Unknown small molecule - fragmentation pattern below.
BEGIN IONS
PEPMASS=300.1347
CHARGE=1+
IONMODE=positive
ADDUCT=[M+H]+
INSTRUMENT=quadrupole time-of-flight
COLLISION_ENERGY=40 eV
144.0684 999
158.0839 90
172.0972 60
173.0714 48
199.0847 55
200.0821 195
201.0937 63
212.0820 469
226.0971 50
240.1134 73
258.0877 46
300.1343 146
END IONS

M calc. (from [M+H]+): 300.1347 - 1.0073 = 299.1274 Da
Taking C16H17N3O3 from the 32 candidates at 10 ppm (+1.4 ppm error, RDBE 10).
Taking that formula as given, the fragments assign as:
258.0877 C13H12N3O3+, loss of C3H6
240.1134 C14H14N3O+, loss of C2H4O2
226.0971 C13H12N3O+, loss of C3H6O2 (methyl acetate or propionic acid)
212.0820 C12H10N3O+, loss of C4H8O2
200.0821 C11H10N3O+, loss of C5H8O2
173.0714 C10H9N2O+, loss of C6H9NO2
144.0684 C9H8N2+, loss of C7H10NO3
Observed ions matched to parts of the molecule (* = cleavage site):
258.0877 *N(CC(=O)OC)C(=O)c1ccc(-n2ccnc2)cc1
240.1134 *CN(C(=O)c1ccc(-n2ccnc2)cc1)C1CC1
226.0971 *N(C(=O)c1ccc(-n2ccnc2)cc1)C1CC1
200.0821 *CN(*)C(=O)c1ccc(-n2ccnc2)cc1
Structure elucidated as COC(=O)CN(C(=O)c1ccc(-n2ccnc2)cc1)C1CC1; its formula is C16H17N3O3.
